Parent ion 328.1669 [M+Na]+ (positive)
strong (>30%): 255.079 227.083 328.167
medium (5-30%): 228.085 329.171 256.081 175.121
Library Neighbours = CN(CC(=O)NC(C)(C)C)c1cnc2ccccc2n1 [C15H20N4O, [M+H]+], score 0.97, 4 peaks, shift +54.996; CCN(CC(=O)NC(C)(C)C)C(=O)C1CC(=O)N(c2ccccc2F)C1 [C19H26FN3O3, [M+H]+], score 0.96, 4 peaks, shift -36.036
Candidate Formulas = C13H27N3O3S (+1.2 ppm), C13H25ClFN5 (-1.9 ppm), C18H24FNO2 (-4.7 ppm); 14 CHNOPSFCl formulas within 10 ppm
Formula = C13H27N3O3S
Precursor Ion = C13H27N3NaO3S+
Smiles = CCN(CC)S(=O)(=O)NC(C)C(=O)N1CCCCC1C
Name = diethyl({[1-(2-methylpiperidin-1-yl)-1-oxopropan-2-yl]sulfamoyl})amine
Instrument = Bruker timsTOF Pro 2
Collision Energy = 20 eV
Ccs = 178.1
